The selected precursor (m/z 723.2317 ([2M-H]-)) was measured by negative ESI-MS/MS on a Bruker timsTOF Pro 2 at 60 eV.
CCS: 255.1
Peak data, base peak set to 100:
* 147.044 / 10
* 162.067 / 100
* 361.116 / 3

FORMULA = C17H16F2N4O3
PRECURSOR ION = C34H31F4N8O6-
FRAGMENTS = 162.067 C8H8N3O-
SMILES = Cn1nc(-c2ccco2)cc1NC(=O)NCc1cccc(OC(F)F)c1
